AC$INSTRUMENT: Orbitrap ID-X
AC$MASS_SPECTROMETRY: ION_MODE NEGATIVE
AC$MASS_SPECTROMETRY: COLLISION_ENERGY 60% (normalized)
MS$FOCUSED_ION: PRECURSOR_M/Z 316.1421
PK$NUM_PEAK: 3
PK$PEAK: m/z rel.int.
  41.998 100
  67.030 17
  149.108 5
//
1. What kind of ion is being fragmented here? [M-H]-
2. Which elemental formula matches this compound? C15H19N5O3
3. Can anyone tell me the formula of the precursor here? C15H18N5O3-
4. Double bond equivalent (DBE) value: 9
